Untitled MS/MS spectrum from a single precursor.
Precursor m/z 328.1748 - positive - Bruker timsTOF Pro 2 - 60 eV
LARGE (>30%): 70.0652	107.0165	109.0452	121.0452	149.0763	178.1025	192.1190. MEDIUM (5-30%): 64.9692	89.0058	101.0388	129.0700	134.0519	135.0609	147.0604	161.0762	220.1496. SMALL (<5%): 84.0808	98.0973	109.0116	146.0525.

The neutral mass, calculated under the [M+H]+ assumption, is 328.1748 - 1.0073 = 327.1675 Da.
29 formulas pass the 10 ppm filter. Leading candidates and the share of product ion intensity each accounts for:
C15H20F3N5 +1.4 ppm, 94%
C17H26FNO2S +2.1 ppm, 98%
C10H23F2N7OS +6.8 ppm, 54%
C17H23F2NO3 +8.9 ppm, 93%
C14H22FN5O3 -9.6 ppm, 93%
Checked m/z 64.9692 again - fits HO2S+ under C17H26FNO2S, nothing fits under C15H20F3N5.
On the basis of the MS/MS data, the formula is C17H26FNO2S (+2.1 ppm; 5 rings and double bonds).
With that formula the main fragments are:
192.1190 C12H15FN+, loss of C5H12O2S
178.1025 C11H13FN+, loss of C6H14O2S
149.0763 C10H10F+, loss of C7H17NO2S
121.0452 C8H6F+, loss of C9H21NO2S
109.0452 C7H6F+, loss of C10H21NO2S; fluorobenzyl
107.0165 C3H7O2S+, loss of C14H20FN
70.0652 C4H8N+, loss of C13H19FO2S
Conclusion: 4-(4-fluorophenyl)-1-[3-(propane-2-sulfonyl)propyl]piperidine, C17H26FNO2S, CC(C)S(=O)(=O)CCCN1CCC(c2ccc(F)cc2)CC1.
